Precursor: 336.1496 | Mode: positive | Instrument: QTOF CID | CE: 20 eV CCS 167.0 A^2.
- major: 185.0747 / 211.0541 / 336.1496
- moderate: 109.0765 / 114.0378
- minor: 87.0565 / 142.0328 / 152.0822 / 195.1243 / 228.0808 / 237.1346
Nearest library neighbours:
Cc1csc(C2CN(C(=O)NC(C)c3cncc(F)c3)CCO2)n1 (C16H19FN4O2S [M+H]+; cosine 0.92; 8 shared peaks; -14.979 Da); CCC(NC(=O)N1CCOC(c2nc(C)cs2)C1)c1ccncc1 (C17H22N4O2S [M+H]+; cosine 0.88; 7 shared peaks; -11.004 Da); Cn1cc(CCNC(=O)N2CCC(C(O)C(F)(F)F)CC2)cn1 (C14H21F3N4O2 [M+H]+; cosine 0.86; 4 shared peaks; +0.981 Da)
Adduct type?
[M+H]+
Neutral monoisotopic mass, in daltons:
335.1416
Molecular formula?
C15H21N5O2S
How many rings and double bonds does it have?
8
Predicted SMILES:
Cc1csc(C2CN(C(=O)NCCc3ccnn3C)CCO2)n1
Identify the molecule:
2-(4-methyl-1,3-thiazol-2-yl)-N-[2-(1-methyl-1H-pyrazol-5-yl)ethyl]morpholine-4-carboxamide
